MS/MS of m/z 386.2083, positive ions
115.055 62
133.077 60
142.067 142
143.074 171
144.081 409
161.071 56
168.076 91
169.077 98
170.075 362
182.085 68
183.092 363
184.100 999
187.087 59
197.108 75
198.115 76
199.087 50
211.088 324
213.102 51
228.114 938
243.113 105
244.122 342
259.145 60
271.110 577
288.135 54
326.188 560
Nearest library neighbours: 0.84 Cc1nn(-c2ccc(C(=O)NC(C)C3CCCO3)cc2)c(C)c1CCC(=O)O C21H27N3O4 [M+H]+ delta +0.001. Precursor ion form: [M+H]+. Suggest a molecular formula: C21H27N3O4. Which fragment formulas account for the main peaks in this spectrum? 326.188 C19H24N3O2+, 271.110 C15H15N2O3+, 244.122 C14H16N2O2+, 228.114 C13H14N3O+, 184.100 C12H12N2+, 183.092 C12H11N2+, 170.075 C12H10O+, 144.081 C10H10N+. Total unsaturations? 10. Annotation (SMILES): Cc1nn(-c2ccc(C(=O)NC(C)C3CCOC3)cc2)c(C)c1CCC(=O)O. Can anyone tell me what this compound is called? 3-[3,5-dimethyl-1-(4-{[1-(oxolan-3-yl)ethyl]carbamoyl}phenyl)-1H-pyrazol-4-yl]propanoic acid. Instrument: Bruker timsTOF Pro 2. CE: 60 eV. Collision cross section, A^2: 206.4.
